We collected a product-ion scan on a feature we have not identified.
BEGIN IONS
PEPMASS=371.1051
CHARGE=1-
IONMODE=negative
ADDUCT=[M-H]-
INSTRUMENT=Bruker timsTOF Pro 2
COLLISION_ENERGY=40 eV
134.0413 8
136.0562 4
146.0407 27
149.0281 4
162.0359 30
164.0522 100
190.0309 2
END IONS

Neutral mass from [M-H]-: 371.1051 + 1.0073 = 372.1124 Da.
Within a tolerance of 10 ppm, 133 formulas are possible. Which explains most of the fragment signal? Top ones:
C19H17FN2O5 +0.6 ppm, 100%
C20H21FN2S2 -1.7 ppm, 100%
C15H16N8O2S +1.8 ppm, 100%
Peak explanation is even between C19H17FN2O5 and C20H21FN2S2. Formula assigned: C19H17FN2O5 (+0.6 ppm, RDBE 12).
The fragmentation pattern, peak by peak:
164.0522 C9H7FNO-, loss of C10H9NO4
162.0359 C9H5FNO-, loss of C10H11NO4
146.0407 C9H5FN-, loss of C10H11NO5
136.0562 C8H7FN-, loss of C11H9NO5
134.0413 C8H5FN-, loss of C11H11NO5
Interpreted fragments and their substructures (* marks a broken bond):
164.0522 *C1CC(=O)Nc2cc(F)ccc21
162.0359 *C1CC(=O)Nc2cc(F)ccc21
The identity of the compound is COc1ccc(CNC(=O)C2CC(=O)Nc3cc(F)ccc32)cc1C(=O)O, formula C19H17FN2O5.
